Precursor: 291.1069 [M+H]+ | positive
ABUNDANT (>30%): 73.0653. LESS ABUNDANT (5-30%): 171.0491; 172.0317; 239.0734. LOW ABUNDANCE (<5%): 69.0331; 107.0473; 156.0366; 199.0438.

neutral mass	290.0991
formula	C11H13F3N4O2
smiles	COC(C)(C)c1nc(-c2cn(C)nc2C(F)(F)F)no1
instrument	Bruker timsTOF Pro 2
collision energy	40 eV
ccs	156.2
